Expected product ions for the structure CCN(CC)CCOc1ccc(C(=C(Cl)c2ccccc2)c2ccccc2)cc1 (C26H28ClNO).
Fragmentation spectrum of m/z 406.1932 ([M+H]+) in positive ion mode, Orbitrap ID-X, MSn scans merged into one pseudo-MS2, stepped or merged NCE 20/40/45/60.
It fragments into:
{406.1936, 354}
{241.1015, 24}
{178.0779, 29}
{100.1120, 999}
{86.0962, 30}
{72.0806, 254}
{58.0650, 302}
{44.0495, 353}
